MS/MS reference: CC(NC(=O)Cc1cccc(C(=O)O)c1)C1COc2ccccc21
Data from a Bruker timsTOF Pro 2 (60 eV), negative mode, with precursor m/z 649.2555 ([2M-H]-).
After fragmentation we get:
**Major (over 30%)** 91.0553 [C7H7-]	135.0454 [C8H7O2-]	162.0928 [C10H12NO-]	324.1247 [C19H18NO4-]
**Moderate (5 to 30%)** 116.0509 [C8H6N-]	119.0504 [C8H7O-]	121.0660 [C8H9O-]	145.0661 [C10H9O-]	237.1292
**Minor (up to 5%)** 133.0659 [C9H9O-]	134.0618 [C8H8NO-]
